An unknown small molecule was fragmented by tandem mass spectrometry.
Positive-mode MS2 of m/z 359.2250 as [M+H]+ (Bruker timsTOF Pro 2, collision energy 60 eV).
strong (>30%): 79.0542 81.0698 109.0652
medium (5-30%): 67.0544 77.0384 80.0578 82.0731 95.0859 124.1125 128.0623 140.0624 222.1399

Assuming [M+H]+, what neutral mass results? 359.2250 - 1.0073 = 358.2177 Da.
formula_candidates=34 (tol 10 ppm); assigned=C20H27FN4O; error=+2.3 ppm; rdbe=9
Fragments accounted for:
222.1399 C12H17FN3+, loss of C8H11NO
140.0624 C6H7FN3+, loss of C14H21NO
128.0623 C5H7FN3+, loss of C15H21NO
124.1125 C8H14N+, loss of C12H14FN3O
109.0652 C7H9O+, loss of C13H19FN4
95.0859 C7H11+, loss of C13H17FN4O
81.0698 C6H9+, loss of C14H19FN4O
79.0542 C6H7+, loss of C14H21FN4O
77.0384 C6H5+, loss of C14H23FN4O
The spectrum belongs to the C20H27FN4O compound Cc1ncnc(N2CCCC23CCN(C(=O)C2C4CCCC42)CC3)c1F.
